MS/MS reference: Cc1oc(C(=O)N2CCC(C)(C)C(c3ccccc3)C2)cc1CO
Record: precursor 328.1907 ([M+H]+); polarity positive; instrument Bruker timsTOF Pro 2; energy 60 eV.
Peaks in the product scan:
#1 Masse 91.055 Int. 0.51
#2 Masse 93.034 Int. 0.13
#3 Masse 105.071 Int. 0.05
#4 Masse 115.055 Int. 0.03
#5 Masse 117.071 Int. 0.03
#6 Masse 121.029 Int. 0.81
#7 Masse 139.040 Int. 1.00
